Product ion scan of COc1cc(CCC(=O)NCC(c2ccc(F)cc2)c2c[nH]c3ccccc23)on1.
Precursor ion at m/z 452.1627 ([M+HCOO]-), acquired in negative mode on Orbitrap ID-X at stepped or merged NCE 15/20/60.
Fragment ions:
41.9979	56
66.0341	56
82.0290	47
94.0290	43
95.0293	184
110.0238	127
223.0784	72
406.1553	999
